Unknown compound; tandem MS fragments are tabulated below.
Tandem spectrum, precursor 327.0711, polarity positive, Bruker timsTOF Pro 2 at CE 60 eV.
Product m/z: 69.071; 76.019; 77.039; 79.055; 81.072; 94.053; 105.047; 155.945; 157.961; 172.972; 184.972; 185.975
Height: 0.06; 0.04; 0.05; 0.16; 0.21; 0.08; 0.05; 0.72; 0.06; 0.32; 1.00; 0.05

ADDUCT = [M+H]+
PRECURSOR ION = C14H20BrN2O2+
FRAGMENTS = 184.972 C6H6BrN2+, 172.972 C5H6BrN2+, 155.945 C5H3BrN+, 81.072 C6H9+, 79.055 C6H7+
FORMULA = C14H19BrN2O2
RDBE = 6
SMILES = CCC(=O)N(CC1CCOCC1)c1ccc(Br)cn1
NAME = N-(5-bromopyridin-2-yl)-N-[(oxan-4-yl)methyl]propanamide
